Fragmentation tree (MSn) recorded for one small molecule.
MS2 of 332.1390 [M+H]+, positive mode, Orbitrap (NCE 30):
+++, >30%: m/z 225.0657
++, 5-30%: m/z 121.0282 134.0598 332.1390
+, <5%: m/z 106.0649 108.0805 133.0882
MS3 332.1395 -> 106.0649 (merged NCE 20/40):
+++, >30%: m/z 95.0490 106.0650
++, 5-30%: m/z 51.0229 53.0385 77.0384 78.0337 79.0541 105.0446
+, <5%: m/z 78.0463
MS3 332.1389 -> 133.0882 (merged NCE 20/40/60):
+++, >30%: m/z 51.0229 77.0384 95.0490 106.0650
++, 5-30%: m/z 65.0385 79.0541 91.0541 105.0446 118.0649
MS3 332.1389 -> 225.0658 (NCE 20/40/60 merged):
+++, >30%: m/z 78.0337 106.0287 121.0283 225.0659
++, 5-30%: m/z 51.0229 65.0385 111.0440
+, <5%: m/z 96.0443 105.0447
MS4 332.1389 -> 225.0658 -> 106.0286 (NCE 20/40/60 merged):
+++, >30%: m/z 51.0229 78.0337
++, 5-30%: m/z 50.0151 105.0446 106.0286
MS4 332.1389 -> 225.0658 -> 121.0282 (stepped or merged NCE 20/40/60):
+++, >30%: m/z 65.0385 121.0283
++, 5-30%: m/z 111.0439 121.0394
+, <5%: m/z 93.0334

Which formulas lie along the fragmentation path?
C20H18N3O2+ -(C13H10N2O2)-> C7H8N+
C20H18N3O2+ -(C7H9N)-> C13H9N2O2+ -(C7H5NO)-> C6H4NO+
Suggest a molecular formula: C20H17N3O2. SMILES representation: CN(C(=O)c1ccc(NC(=O)c2ccncc2)cc1)c1ccccc1.
